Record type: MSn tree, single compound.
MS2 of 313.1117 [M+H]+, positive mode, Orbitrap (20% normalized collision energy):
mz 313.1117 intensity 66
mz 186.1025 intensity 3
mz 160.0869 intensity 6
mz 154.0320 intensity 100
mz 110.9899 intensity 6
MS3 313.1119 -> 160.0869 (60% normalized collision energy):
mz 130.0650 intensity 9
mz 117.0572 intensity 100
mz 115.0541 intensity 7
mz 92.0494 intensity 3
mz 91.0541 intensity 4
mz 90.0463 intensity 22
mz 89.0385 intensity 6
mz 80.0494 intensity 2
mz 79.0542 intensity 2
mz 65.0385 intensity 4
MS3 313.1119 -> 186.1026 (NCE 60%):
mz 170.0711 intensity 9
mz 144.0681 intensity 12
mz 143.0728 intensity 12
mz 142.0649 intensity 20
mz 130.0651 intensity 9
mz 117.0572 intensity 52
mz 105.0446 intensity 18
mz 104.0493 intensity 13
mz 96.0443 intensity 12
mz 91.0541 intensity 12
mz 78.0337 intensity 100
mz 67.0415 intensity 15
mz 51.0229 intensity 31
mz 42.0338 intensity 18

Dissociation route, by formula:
C16H17N4OS+ -(C7H7NOS)-> C9H10N3+
C16H17N4OS+ -(C5H5NOS)-> C11H12N3+
- what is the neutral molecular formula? C16H16N4OS
- 2D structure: Cc1cc(-c2cccnc2)nn1CCNC(=O)c1ccsc1
